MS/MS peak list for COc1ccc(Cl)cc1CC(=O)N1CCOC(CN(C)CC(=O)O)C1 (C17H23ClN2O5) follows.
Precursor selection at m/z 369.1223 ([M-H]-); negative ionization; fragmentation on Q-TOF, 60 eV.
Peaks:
over 30%: 165.9826, 166.9898, 187.1092, 140.0034
5 to 30%: 88.0404, 131.0130
up to 5%: 196.0149
